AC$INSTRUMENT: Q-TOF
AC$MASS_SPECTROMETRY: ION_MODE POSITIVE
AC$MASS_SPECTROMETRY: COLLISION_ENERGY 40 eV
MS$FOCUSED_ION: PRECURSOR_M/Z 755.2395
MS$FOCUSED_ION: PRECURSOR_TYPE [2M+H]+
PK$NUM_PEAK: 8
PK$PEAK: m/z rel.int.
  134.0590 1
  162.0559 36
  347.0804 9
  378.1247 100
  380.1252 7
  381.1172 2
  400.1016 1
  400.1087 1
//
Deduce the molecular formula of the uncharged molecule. C16H19N5O4S. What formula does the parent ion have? C32H39N10O8S2+. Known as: N-methyl-3-[4-(1H-pyrazole-3-sulfonyl)piperazine-1-carbonyl]benzamide. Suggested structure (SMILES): CNC(=O)c1cccc(C(=O)N2CCN(S(=O)(=O)c3cc[nH]n3)CC2)c1.
